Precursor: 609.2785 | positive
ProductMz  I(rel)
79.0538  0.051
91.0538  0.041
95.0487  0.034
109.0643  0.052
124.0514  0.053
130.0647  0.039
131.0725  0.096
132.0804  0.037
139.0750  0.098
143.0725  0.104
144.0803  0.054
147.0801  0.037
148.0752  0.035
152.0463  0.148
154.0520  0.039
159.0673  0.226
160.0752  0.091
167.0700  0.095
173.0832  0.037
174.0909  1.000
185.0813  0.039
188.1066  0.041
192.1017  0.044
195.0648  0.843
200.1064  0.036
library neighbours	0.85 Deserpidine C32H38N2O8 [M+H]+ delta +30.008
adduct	[M+H]+
candidate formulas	C34H38F6O3 (-2.1 ppm), C26H49Cl2F3N4S2 (-2.6 ppm), C38H41O5P (+3.4 ppm), C33H40N2O9 (-3.5 ppm); 284 CHNOPSFCl formulas within 5 ppm
formula	C33H40N2O9
class	Yohimbine alkaloids
name	reserpine
smiles	COC(=O)C1C2CC3c4[nH]c5cc(OC)ccc5c4CCN3CC2CC(OC(=O)c2cc(OC)c(OC)c(OC)c2)C1OC
main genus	Rauvolfia
instrument	Orbitrap ID-X
collision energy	60% (normalized)
